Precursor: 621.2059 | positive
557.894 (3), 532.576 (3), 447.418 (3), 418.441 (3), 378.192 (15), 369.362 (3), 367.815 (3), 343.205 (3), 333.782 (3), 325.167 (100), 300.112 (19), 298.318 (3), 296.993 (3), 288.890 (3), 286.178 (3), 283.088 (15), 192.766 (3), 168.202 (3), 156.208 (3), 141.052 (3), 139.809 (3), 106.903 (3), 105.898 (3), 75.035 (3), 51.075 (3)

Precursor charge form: [2M+Na]+. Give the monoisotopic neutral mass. 299.1081. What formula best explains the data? C13H15F2N3O3. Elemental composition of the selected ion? C26H30F4N6NaO6+. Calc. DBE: 7. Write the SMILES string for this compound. NC(=O)NC(=O)CNC1CCOC1c1ccc(F)c(F)c1. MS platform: Bruker timsTOF Pro 2. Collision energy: 20/40/60 eV combined. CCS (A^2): 247.2.
